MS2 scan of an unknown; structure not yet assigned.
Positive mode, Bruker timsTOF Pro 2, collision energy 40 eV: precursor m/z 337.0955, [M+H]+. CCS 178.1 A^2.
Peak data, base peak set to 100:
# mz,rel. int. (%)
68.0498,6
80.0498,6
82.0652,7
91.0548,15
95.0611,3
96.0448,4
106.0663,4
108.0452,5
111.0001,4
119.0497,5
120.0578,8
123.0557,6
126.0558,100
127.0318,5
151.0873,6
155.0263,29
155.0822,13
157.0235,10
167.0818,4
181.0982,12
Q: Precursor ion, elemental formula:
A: C16H18ClN2O4+
Q: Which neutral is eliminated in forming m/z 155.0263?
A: C8H10N2O3
Q: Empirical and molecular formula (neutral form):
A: C16H17ClN2O4
Q: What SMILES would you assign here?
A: CC(Oc1ccccc1Cl)C(=O)N1CC(c2cc(CO)on2)C1
Q: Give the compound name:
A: 2-(2-chlorophenoxy)-1-{3-[5-(hydroxymethyl)-1,2-oxazol-3-yl]azetidin-1-yl}propan-1-one
